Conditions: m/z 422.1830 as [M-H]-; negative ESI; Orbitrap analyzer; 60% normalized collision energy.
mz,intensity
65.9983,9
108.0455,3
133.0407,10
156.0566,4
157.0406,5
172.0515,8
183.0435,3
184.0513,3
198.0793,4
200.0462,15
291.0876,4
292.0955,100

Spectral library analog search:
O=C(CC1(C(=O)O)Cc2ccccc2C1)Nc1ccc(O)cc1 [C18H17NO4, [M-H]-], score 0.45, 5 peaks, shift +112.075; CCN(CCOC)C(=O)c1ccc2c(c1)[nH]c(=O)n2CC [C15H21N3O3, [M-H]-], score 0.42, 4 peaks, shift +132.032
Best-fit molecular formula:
C22H25N5O4
Note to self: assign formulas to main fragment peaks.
291.0876 C16H11N4O2-; 133.0407 C7H5N2O-
Output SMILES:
c1(NC(=O)NC)cc(Oc2cncc(C)c2)c(-c2ccc(OCC(C)(C)O)nc2)cn1
